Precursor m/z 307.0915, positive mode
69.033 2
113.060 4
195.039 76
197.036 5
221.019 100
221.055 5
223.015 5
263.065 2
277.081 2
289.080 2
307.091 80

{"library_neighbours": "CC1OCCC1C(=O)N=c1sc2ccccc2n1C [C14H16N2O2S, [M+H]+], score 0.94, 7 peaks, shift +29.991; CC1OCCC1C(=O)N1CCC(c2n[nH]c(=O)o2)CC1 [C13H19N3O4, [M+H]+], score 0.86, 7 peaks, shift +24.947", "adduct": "[M+H]+", "formula": "C15H15FN2O2S", "precursor_ion": "C15H16FN2O2S+", "fragments": "221.055 C11H10FN2S+; 221.019 C10H6FN2OS+; 195.039 C9H8FN2S+; 113.060 C6H9O2+", "smiles": "CC1OCCC1C(=O)Nc1ncc(-c2ccc(F)cc2)s1", "instrument": "Bruker timsTOF Pro 2", "collision_energy": "20 eV", "ccs": "170.1"}
